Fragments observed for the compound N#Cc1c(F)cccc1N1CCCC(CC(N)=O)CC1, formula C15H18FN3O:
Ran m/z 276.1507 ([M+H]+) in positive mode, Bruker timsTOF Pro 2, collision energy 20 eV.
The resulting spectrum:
123.0810 ... 6 (C8H11O+); 149.0519 ... 3 (C8H6FN2+); 215.0986 ... 100 (C13H12FN2+); 217.1102 ... 3; 241.1143 ... 3 (C15H14FN2+); 259.1247 ... 74 (C15H16FN2O+); 276.1509 ... 22 (C15H19FN3O+)
CCS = 158.9
